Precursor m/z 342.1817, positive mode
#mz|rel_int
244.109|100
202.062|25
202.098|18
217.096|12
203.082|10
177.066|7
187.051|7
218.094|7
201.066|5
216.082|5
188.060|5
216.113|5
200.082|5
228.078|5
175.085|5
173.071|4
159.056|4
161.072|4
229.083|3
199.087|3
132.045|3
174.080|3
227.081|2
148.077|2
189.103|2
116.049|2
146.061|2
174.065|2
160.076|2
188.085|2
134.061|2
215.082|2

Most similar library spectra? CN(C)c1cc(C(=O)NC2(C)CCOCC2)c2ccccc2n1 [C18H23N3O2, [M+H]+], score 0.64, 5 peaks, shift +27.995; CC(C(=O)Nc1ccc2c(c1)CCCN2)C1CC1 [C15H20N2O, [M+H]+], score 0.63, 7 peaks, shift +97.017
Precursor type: [M+H]+
Which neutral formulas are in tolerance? C19H23N3O3 (+1.4 ppm), C18H28ClNO3 (-4.0 ppm), C19H23F4N (-6.6 ppm), C12H28FN5OS2 (+7.3 ppm), C16H24F5NO (-9.9 ppm); 43 CHNOPSFCl formulas within 10 ppm
MolecularFormula: C19H23N3O3
What's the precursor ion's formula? C19H24N3O3+
Does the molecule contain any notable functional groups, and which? amide, pyridine, morpholine
Structure, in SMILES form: O=C(c1cc(C2CC2)nc2onc(C)c12)N1CCOC2CCCCC21
Instrument: Bruker timsTOF Pro 2
Energy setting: 40 eV
Collision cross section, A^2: 183.1
